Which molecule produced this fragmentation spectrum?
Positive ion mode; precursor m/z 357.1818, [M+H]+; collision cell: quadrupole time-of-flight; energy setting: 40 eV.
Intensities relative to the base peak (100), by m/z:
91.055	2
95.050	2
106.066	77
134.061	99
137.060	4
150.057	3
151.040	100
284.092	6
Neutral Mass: 356.1736
Precursor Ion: C20H25N2O4+
Fragments: 284.092 C16H14NO4+, 151.040 C8H7O3+, 137.060 C8H9O2+, 134.061 C8H8NO+, 106.066 C7H8N+
Diagnostic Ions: 91.055 = benzyl/tropylium
Formula: C20H24N2O4
Rdbe: 10
Groups: amide, methoxy, benzene ring
Smiles: COc1ccc(C(=O)NCc2ccc(C(N)=O)cc2)c(OCC(C)C)c1
Name: N-[(4-carbamoylphenyl)methyl]-4-methoxy-2-(2-methylpropoxy)benzamide
